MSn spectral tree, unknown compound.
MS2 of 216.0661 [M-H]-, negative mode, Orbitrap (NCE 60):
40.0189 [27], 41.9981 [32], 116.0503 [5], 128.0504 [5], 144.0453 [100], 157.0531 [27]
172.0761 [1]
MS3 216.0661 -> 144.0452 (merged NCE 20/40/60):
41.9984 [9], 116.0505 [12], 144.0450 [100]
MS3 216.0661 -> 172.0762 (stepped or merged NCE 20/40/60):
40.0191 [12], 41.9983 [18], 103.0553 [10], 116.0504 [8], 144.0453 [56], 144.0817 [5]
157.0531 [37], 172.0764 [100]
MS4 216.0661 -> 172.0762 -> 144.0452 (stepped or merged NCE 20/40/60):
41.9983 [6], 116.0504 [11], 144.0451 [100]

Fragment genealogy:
C12H10NO3- -(C3H4O2)-> C9H6NO-
C12H10NO3- -(CO2)-> C11H10NO- -(C2H4)-> C9H6NO-
Question: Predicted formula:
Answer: C12H11NO3
Question: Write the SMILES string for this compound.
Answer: c1ccc2c(=O)n(C(C)C(=O)O)ccc2c1
